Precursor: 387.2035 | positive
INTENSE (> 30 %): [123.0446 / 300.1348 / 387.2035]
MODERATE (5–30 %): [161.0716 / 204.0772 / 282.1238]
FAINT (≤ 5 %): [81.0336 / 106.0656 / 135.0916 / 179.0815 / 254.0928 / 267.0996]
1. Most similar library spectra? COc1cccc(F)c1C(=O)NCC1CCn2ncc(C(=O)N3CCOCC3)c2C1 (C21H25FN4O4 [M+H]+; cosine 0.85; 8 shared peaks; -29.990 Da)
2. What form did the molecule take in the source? [M+H]+
3. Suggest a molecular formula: C20H26N4O4
4. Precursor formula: C20H27N4O4+
5. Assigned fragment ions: 300.1348 C16H18N3O3+; 282.1238 C16H16N3O2+; 123.0446 C7H7O2+
6. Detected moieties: amide; morpholine; furan; pyrazole
7. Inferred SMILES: Cc1cc(C(=O)NCC2CCn3ncc(C(=O)N4CCOCC4)c3C2)c(C)o1
8. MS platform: Bruker timsTOF Pro 2
9. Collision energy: 20/40/60 eV combined
10. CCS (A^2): 193.0
